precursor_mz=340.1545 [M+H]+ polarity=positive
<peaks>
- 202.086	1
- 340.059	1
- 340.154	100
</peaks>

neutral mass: 339.1471
candidate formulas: C12H23ClFN5O3 (-0.4 ppm), C20H21NO4 (+0.5 ppm), C15H24F3NO2S (-2.2 ppm), C17H22FNO5 (-2.9 ppm), C14H22N5O3P (+3.5 ppm); 23 CHNOPSFCl formulas within 5 ppm
formula: C20H21NO4
precursor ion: C20H22NO4+
smiles: COc1ccc(Cc2nccc3cc(OC)c(OC)cc23)cc1OC
name: papaverine
instrument: Orbitrap ID-X
collision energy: NCE 20
